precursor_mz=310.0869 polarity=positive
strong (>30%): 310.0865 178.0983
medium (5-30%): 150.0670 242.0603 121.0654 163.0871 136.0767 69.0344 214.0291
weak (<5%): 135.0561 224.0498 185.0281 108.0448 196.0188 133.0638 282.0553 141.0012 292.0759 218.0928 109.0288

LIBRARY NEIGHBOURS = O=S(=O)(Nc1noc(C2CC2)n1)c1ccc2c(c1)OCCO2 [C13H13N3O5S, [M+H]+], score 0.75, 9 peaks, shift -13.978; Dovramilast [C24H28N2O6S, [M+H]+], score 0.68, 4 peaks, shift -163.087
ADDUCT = [M+H]+
FORMULA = C13H15N3O4S
PRECURSOR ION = C13H16N3O4S+
FRAGMENTS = 242.0603 C9H12N3O3S+; 214.0291 C7H8N3O3S+; 121.0654 C8H9O+
RDBE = 8
GROUPS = sulfonamide, benzene ring
SMILES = CCOc1cccc(S(=O)(=O)Nc2noc(C3CC3)n2)c1
INSTRUMENT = Bruker timsTOF Pro 2
COLLISION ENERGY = 20 eV
